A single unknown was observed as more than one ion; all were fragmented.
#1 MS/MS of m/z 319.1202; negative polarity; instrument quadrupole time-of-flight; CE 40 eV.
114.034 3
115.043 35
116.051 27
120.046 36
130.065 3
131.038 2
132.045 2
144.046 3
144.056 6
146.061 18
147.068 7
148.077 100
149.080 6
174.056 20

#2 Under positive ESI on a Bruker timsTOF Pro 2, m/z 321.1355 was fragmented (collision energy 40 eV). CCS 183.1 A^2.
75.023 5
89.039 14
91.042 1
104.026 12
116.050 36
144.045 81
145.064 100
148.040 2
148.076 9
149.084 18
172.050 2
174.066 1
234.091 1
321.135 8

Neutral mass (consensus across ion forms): 320.1275 from 319.1202 as [M-H]-; 320.1282 from 321.1355 as [M+H]+
formula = C18H16N4O2
fragments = from the [M+H]+ precursor, 148.076 C9H10NO+, 145.064 C10H9O+, 144.045 C9H6NO+, 116.050 C8H6N+, 89.039 C7H5+
name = 1-[4-(1H-1,2,3-triazol-1-yl)benzoyl]-1,2,3,4-tetrahydroquinolin-8-ol
smiles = c1(C(=O)N2CCCc3cccc(O)c32)ccc(-n2ccnn2)cc1
